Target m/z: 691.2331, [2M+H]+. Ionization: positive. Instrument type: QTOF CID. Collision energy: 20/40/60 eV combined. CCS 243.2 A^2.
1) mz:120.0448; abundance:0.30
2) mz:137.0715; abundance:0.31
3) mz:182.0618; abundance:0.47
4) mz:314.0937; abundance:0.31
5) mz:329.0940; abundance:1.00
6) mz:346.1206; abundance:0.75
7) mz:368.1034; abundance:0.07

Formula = C17H16FN3O4
Fragments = 314.0937 C16H13FN3O3+, 137.0715 C7H9N2O+, 120.0448 C7H6NO+
Smiles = COC(=O)c1ccc(F)c(NCC(=O)Nc2ccc(C(N)=O)cc2)c1
